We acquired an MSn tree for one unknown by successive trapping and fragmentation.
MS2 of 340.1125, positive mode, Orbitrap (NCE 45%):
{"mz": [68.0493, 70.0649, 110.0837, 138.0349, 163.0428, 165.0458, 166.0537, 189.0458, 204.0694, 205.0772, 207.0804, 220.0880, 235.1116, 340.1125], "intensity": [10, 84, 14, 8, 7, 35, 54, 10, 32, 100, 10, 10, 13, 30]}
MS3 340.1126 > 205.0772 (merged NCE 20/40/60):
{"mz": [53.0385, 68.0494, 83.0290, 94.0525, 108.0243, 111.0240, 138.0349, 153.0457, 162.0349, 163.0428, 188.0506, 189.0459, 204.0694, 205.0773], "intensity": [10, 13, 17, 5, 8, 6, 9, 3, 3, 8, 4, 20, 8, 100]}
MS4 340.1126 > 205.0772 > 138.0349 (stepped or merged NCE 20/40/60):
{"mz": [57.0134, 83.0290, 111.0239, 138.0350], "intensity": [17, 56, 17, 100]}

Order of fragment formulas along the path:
C15H19FN3O3S+ -(C4H9NO2S)-> C11H10FN2O+ -(C4H5N)-> C7H5FNO+
Name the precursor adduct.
[M+H]+
Which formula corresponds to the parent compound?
C15H18FN3O3S
Assigned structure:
CN(C1CCN(c2nc3ccc(F)cc3o2)C1)S(=O)(=O)C1CC1
Identify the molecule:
N-[1-(6-fluoro-1,3-benzoxazol-2-yl)pyrrolidin-3-yl]-N-methylcyclopropanesulfonamide
